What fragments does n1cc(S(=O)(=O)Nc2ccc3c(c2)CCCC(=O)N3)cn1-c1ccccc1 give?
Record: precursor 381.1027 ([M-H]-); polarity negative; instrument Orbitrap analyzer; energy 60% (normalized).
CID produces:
large at m/z 141.046 [C9H5N2-]; 143.061 [C9H7N2-].
medium at m/z 50.003 [C3N-]; 92.050 [C6H6N-].
small at m/z 116.051 [C8H6N-]; 160.077 [C10H10NO-]; 174.080 [C10H10N2O-]; 290.130.
